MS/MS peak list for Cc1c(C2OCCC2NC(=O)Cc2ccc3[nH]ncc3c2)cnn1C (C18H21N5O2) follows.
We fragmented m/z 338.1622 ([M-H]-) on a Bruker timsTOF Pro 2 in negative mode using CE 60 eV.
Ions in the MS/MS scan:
130.0533	100	C8H6N2-
131.0613	87	C8H7N2-
104.0497	6	C7H6N-
CCS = 188.8
